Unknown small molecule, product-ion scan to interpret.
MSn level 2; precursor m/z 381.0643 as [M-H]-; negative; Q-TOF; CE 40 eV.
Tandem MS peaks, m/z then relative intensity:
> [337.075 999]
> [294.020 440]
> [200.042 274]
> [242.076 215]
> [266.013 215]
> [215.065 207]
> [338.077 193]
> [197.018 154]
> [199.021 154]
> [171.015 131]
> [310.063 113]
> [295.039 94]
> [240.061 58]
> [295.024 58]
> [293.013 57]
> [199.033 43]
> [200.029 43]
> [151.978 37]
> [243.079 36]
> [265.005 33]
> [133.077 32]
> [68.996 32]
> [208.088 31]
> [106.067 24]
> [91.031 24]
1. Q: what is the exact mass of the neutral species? 382.0711
2. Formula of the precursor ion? C16H12F3N4O2S-
3. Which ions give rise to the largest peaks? 337.075 C15H12F3N4S-; 151.978 C4HF3NS-; 68.996 CF3-
4. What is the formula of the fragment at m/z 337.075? C15H12F3N4S-
5. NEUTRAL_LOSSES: CO2 (carbon dioxide) to 337.075
6. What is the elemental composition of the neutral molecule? C16H13F3N4O2S
7. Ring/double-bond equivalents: 11
8. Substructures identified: carboxylic acid; pyridine; pyrazole; thiazole; trifluoromethyl
9. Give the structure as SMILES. CC(C)n1ncc2c(C(=O)O)cc(C=Cc3cnc(C(F)(F)F)s3)nc21
